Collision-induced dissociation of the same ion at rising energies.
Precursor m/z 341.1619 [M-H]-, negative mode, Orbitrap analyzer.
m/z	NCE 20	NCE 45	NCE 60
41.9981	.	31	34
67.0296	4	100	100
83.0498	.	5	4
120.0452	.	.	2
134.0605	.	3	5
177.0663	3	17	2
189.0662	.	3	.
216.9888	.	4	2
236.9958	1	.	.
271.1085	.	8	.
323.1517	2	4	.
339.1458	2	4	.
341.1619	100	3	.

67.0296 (C3H3N2-) becomes the base peak at high energy, while 341.1619 (C18H21N4O3-) holds that role at low energy.
Question: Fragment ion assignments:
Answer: 177.0663 C9H9N2O2-, 67.0296 C3H3N2-, 41.9981 CNO-
Question: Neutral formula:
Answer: C18H22N4O3
Question: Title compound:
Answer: rac-N-[(1R,2R)-2-hydroxy-4-[(1H-pyrazol-1-yl)methyl]cyclopentyl]-2H,3H,4H-pyrano[2,3-b]pyridine-6-carboxamide
Question: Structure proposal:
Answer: O=C(NC1CC(Cn2cccn2)CC1O)c1cnc2c(c1)CCCO2
